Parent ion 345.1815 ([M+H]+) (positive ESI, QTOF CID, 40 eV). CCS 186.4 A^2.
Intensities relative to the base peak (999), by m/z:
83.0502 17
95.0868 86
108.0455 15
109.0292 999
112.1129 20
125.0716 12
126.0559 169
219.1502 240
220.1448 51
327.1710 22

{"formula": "C19H24N2O4", "smiles": "c1(C(=O)NC2CCCCCC2NC(=O)c2cc(C)co2)cc(C)co1"}
